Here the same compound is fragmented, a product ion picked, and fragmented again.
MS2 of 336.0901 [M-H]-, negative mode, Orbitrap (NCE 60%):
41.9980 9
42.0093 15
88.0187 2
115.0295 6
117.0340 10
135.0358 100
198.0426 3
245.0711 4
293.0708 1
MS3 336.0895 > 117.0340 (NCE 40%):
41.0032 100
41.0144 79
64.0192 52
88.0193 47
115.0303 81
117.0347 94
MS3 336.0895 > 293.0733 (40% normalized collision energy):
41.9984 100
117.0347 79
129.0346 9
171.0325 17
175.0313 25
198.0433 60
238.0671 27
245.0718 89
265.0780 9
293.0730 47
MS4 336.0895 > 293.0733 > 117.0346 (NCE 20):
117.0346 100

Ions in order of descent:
C17H11FN5O2- -(C9H6FN5O)-> C8H5O-
Elemental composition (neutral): C17H12FN5O2
Structure, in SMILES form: O=C(NCc1nnnn1-c1ccc(F)cc1)c1cc2ccccc2o1
